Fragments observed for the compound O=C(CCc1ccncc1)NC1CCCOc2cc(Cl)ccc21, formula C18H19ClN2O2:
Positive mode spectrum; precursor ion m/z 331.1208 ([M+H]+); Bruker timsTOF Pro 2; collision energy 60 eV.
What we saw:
MID, 5-30%: 117.0708 127.0552 141.0108
HIGH, >30%: 106.0660 125.0162 131.0499 145.0659 146.0734
